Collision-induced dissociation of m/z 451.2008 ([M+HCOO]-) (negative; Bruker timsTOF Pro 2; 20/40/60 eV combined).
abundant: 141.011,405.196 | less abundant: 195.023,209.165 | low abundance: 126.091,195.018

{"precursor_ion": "C23H32ClN2O5-", "formula": "C22H31ClN2O3", "groups": "amide, benzene ring, piperidine, aryl chloride", "smiles": "Cc1cc(Cl)ccc1OC(C)C(=O)N1CCC(NC(=O)C2CCCCC2)CC1"}
